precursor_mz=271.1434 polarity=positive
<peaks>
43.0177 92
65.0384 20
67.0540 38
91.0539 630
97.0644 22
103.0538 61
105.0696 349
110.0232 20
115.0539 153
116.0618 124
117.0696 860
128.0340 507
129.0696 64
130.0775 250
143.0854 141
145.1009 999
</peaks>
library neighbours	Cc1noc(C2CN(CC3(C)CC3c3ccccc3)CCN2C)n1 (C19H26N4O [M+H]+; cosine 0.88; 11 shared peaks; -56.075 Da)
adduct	[M+H]+
neutral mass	270.1368
formula	C16H18N2O2
groups	amide; benzene ring
smiles	Cc1cc(C(=O)NC2(C)CCCc3ccccc32)no1
instrument	Orbitrap ID-X
collision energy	NCE 60%
